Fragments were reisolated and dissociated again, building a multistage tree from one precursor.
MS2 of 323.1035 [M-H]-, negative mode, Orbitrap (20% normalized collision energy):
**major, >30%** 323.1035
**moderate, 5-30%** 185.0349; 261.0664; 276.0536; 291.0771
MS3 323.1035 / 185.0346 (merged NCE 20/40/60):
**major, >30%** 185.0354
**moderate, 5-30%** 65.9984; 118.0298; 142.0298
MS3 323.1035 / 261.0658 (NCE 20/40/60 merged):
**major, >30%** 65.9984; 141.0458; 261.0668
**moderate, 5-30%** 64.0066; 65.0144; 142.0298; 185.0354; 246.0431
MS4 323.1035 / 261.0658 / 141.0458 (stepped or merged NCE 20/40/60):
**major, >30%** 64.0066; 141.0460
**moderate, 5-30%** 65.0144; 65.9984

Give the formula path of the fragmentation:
C18H15N2O4-, minus C8H10O2 gives C10H5N2O2-
C18H15N2O4-, minus C2H6O2 gives C16H9N2O2-, minus C7H4O2 gives C9H5N2-
{"formula": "C18H16N2O4", "smiles": "COC(=O)c1ncn(-c2ccc(OC)cc2)c1-c1ccccc1O"}
